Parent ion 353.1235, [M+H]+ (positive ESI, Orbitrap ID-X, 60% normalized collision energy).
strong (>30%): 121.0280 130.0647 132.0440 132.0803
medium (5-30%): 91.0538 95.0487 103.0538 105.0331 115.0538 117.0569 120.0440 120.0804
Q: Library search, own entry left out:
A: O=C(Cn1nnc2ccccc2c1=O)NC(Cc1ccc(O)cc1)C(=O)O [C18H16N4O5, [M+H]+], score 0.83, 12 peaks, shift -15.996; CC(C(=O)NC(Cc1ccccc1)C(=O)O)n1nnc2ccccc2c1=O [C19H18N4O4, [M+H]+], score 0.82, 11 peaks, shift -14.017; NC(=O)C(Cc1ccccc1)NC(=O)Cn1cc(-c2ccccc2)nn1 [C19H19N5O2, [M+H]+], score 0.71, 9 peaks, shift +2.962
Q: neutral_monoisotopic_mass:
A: 352.1172
Q: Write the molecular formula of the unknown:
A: C18H16N4O4
Q: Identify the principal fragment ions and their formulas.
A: 132.0803 C9H10N+; 130.0647 C9H8N+; 115.0538 C9H7+; 103.0538 C8H7+; 91.0538 C7H7+
Q: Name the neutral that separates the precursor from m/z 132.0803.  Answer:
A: C9H7N3O4
Q: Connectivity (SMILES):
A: O=C(Cn1nnc2ccccc2c1=O)NC(Cc1ccccc1)C(=O)O
